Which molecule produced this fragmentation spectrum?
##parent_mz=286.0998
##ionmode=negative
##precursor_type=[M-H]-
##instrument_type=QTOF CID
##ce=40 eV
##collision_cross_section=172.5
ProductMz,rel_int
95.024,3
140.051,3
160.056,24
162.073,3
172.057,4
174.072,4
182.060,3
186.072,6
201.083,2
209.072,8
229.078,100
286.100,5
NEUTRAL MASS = 287.1070
PRECURSOR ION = C15H13FN3O2-
FRAGMENTS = 229.078 C13H10FN2O-; 209.072 C13H9N2O-
FORMULA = C15H14FN3O2
RDBE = 10
GROUPS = amide; benzene ring; pyrimidine; aryl fluoride
SMILES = CNC(=O)c1cnc(C=Cc2ccc(C)c(F)c2)[nH]c1=O
